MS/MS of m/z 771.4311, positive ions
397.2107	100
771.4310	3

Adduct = [2M+Na]+
Formula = C21H30N2O4
Fragments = 397.2107 C21H30N2NaO4+
Instrument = Bruker timsTOF Pro 2
Collision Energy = 20/40/60 eV combined
Ccs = 271.5
